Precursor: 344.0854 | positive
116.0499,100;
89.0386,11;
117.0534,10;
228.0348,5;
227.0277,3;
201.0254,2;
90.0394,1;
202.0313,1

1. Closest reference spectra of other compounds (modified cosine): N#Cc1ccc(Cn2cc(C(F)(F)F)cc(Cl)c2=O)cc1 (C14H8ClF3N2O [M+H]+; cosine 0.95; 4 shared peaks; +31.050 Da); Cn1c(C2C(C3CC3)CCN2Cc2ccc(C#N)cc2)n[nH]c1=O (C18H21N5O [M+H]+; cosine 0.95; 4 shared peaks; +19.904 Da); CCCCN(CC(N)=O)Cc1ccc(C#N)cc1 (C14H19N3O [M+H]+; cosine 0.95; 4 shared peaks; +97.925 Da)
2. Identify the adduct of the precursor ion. [M+H]+
3. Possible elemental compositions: C20H13N3OS (+0.6 ppm), C12H17F4N3S2 (-5.5 ppm), C15H19FNO3PS (-7.6 ppm); 92 CHNOPSFCl formulas within 10 ppm
4. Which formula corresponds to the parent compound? C20H13N3OS
5. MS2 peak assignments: 228.0348 C12H8N2OS+; 116.0499 C8H6N+; 89.0386 C7H5+
6. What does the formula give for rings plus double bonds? 16
7. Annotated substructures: nitrile, benzene ring, thiophene, pyrimidine
8. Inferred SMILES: N#Cc1ccc(Cn2cnc3scc(-c4ccccc4)c3c2=O)cc1
9. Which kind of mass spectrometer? Bruker timsTOF Pro 2
10. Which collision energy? 40 eV
11. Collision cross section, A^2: 182.5
